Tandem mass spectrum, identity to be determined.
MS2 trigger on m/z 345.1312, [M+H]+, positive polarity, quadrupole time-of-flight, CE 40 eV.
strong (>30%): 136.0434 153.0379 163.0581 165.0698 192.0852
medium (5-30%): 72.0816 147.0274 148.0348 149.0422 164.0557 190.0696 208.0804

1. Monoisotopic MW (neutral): 344.1228
2. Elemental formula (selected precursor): C15H25N2O3S2+
3. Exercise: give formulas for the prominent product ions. 208.0804 C11H14NOS+, 192.0852 C11H14NS+, 190.0696 C11H12NS+, 163.0581 C10H11S+, 153.0379 C8H9OS+, 148.0348 C9H8S+, 147.0274 C9H7S+, 136.0434 C4H10NO2S+
4. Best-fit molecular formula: C15H24N2O3S2
5. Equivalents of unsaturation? 5
6. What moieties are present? sulfonamide; piperidine; thiophene
7. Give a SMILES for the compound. N1(S(=O)(=O)N(CC)CC)CCC2(CC1)OCCc1ccsc12
8. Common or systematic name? N,N-diethyl-4',5'-dihydrospiro[piperidine-4,7'-thieno[2,3-c]pyran]-1-sulfonamide
